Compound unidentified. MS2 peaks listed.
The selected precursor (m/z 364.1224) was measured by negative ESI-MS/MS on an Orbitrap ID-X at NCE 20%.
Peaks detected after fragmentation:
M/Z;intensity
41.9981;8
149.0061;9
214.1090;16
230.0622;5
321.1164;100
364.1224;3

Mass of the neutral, [M-H]- basis: 364.1224 + 1.0073 = 365.1297 Da
Elemental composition C19H19N5OS (-3.7 ppm, RDBE 13), picked from 44 formulas within 5 ppm.
Assigned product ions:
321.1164 C18H17N4S-, loss of isocyanic acid (CHNO)
149.0061 C8H5OS-, loss of C11H13N5
41.9981 CNO-, loss of C18H18N4S; cyanate
Pieces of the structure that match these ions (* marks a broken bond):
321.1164 *C(Sc1nc(N(C)C)c(C#N)c(CC)c1C#N)c1ccccc1
149.0061 *SC(C(*)=O)c1ccccc1
Output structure CCc1c(C#N)c(SC(C(N)=O)c2ccccc2)nc(N(C)C)c1C#N, formula C19H19N5OS.
